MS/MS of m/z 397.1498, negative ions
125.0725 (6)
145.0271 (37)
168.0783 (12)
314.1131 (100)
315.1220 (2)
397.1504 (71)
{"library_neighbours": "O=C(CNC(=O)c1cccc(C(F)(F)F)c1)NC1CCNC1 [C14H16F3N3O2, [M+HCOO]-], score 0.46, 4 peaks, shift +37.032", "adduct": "[M-H]-", "neutral_mass": "398.1566", "formula": "C18H21F3N4O3", "smiles": "O=C(CN1CCN(C(=O)c2ccccc2C(F)(F)F)CC1)NC(=O)NC1CC1", "instrument": "Bruker timsTOF Pro 2", "collision_energy": "20/40/60 eV combined", "ccs": "190.5"}
